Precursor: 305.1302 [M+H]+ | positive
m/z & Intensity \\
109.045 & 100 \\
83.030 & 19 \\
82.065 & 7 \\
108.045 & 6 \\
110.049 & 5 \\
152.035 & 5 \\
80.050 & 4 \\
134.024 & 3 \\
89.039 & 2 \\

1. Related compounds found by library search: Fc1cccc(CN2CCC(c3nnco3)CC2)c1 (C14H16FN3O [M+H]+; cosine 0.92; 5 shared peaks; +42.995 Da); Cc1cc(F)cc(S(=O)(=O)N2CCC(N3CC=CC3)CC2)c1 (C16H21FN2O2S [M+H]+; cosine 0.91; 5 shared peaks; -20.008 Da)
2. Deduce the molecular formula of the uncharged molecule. C16H17FN2O3
3. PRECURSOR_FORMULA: C16H18FN2O3+
4. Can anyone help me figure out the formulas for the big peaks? 109.045 C7H6F+; 108.045 C6H6NO+; 82.065 C5H8N+
5. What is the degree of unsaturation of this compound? 9
6. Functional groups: ester, amide, benzene ring, aryl fluoride
7. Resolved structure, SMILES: Cn1cc(C(N)=O)cc1C(=O)OCCCc1ccc(F)cc1
8. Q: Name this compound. 3-(4-fluorophenyl)propyl 4-carbamoyl-1-methyl-1H-pyrrole-2-carboxylate
9. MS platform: Bruker timsTOF Pro 2
10. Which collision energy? 60 eV
11. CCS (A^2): 165.1
